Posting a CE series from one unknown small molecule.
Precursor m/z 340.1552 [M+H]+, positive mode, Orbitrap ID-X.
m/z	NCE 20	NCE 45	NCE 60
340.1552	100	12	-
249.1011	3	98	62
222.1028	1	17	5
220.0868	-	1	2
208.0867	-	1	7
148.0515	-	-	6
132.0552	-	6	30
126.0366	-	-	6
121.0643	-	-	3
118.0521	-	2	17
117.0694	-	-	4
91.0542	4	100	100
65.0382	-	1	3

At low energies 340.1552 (C21H18N5+) dominates the spectrum; 91.0542 (C7H7+) does so at high energies.
Q: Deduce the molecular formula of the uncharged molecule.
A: C21H17N5
Q: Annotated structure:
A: c1ccc(Cn2c3ccccc3n3c(Nc4ccccc4)nnc23)cc1
